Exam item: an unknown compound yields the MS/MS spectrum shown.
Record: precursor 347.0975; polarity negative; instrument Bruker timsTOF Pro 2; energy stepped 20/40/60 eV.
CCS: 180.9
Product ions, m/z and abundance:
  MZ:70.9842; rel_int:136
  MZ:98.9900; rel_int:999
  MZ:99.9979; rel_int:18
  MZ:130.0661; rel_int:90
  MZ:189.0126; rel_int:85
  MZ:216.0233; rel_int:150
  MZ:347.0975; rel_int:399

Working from [M-H]-: M = 347.0975 + 1.0073 = 348.1048 Da.
Neutral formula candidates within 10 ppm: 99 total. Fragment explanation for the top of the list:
C11H18ClFN8S 0.0 ppm, 100%
C19H16N4OS +0.8 ppm, 100%
C9H14F2N10OS +2.0 ppm, 100%
C16H17FN4O2S -2.4 ppm, 100%
C17H21N2O2PS -3.9 ppm, 100%
Coverage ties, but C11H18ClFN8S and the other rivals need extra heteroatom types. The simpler C19H16N4OS is right (+0.8 ppm; RDBE 14).
Formulas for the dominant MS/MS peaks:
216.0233 C10H6N3OS-, loss of C9H9N
130.0661 C9H8N-, loss of C10H7N3OS
Substructure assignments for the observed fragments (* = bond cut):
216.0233 *C(=O)c1ccccc1CSc1nnc[nH]1
130.0661 *N(C)c1cccc(C#C)c1
The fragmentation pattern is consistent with c1(CSc2nnc[nH]2)ccccc1C(=O)N(C)c1cccc(C#C)c1, formula C19H16N4OS.
